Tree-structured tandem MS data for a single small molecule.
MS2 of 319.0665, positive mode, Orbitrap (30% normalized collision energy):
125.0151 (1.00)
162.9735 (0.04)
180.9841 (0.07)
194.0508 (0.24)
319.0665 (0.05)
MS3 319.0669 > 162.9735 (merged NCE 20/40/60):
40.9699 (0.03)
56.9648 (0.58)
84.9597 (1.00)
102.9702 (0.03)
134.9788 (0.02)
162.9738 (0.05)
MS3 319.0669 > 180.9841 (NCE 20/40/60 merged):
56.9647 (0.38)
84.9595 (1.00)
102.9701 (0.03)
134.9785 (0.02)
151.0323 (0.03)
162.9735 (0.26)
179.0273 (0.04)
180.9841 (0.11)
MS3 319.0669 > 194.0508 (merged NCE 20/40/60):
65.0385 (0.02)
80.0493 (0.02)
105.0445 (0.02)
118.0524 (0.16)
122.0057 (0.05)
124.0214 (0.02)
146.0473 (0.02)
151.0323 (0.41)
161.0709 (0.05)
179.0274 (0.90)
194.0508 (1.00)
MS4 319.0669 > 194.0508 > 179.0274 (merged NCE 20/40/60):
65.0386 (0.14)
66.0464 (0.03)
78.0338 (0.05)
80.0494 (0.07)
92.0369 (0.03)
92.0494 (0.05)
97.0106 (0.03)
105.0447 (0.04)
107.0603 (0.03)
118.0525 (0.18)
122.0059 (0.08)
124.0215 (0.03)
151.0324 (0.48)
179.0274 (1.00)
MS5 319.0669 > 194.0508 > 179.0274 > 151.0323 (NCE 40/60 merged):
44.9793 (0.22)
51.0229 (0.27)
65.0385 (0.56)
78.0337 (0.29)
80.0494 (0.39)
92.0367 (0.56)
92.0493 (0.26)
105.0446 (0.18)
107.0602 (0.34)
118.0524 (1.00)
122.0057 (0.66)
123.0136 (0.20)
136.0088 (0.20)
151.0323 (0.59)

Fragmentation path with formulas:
C16H16ClN2OS+ -(C7H6Cl)-> C9H10N2OS+ -(CH3)-> C8H7N2OS+ -(CO)-> C7H7N2S+
ADDUCT: [M+H]+
FORMULA: C16H15ClN2OS
SMILES: c1(OC)ccc2c(c1)nc(SCc1ccc(Cl)cc1)n2C
